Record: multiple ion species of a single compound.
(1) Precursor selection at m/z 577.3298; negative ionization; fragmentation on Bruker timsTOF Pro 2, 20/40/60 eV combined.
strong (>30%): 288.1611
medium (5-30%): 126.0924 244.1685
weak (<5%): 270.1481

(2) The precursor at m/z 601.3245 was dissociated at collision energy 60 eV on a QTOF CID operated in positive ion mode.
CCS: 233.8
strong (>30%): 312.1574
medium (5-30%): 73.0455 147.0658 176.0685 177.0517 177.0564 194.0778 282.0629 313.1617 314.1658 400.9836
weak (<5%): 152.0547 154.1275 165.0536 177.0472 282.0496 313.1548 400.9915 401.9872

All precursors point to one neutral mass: 289.1685 from 577.3298 as [2M-H]-; 289.1676 from 601.3245 as [2M+Na]+.
- What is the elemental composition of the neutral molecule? C17H23NO3
- Fragmentation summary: from the [2M+Na]+ precursor, 312.1574 C17H23NNaO3+, 194.0778 C8H13NNaO3+, 177.0517 C8H10NaO3+, 176.0685 C8H11NNaO2+, 165.0536 C9H9O3+
- Structural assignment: Cc1ccccc1C(C)NC(=O)C1CCCC(C(=O)O)C1
